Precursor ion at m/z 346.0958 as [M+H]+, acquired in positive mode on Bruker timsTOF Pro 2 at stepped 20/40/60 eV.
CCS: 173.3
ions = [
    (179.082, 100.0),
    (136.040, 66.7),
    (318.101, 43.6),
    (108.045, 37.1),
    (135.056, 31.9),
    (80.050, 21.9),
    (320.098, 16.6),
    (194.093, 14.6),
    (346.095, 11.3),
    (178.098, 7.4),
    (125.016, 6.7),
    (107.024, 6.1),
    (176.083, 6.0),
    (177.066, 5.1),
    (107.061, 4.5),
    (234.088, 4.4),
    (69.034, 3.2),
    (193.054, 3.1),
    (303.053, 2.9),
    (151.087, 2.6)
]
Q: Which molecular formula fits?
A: C17H16ClN3O3
Q: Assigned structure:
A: O=C1NCCN(C(=O)c2ncoc2C2CC2)C1c1ccccc1Cl
